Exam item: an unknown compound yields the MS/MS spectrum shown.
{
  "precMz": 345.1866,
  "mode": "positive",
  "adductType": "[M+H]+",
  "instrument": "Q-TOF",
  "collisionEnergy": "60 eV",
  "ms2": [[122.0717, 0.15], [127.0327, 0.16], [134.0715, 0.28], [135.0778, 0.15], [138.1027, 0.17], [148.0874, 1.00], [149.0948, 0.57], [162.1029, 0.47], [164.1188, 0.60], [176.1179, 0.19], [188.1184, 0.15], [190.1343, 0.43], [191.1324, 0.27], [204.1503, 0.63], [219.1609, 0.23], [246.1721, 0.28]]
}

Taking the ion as [M+H]+, the neutral mass is 345.1866 - 1.0073 = 344.1793 Da.
We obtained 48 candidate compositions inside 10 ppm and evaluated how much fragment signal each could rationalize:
C14H25FN6OS -0.4 ppm, 97%
C17H24N6S +2.9 ppm, 97%
C15H26FN4O2P +4.6 ppm, 97%
C19H25ClN4 +7.4 ppm, 95%
Although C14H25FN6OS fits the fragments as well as C17H24N6S does, the formula is C17H24N6S (+2.9 ppm, RDBE 9).
Main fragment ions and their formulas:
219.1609 C12H19N4+, loss of C5H6N2S
204.1503 C12H18N3+, loss of C5H7N3S
190.1343 C11H16N3+, loss of C6H9N3S
176.1179 C10H14N3+, loss of C7H11N3S
164.1188 C9H14N3+, loss of C8H11N3S
162.1029 C9H12N3+, loss of C8H13N3S
149.0948 C8H11N3+, loss of C9H14N3S
148.0874 C8H10N3+, loss of C9H15N3S
134.0715 C7H8N3+, loss of C10H17N3S
Fragment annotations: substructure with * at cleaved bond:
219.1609 *N1CCCC(c2nnc3n2CCCCC3)C1
204.1503 *CCCC(C*)c1nnc2n1CCCCC2
149.0948 *C(*)c1nnc2n1CCCCC2
148.0874 *C(*)c1nnc2n1CCCCC2
Identity: 1-(3-cyclopropyl-1,2,4-thiadiazol-5-yl)-3-{5H,6H,7H,8H,9H-[1,2,4]triazolo[4,3-a]azepin-3-yl}piperidine, C17H24N6S, structure C1CCc2nnc(C3CCCN(c4nc(C5CC5)ns4)C3)n2CC1.
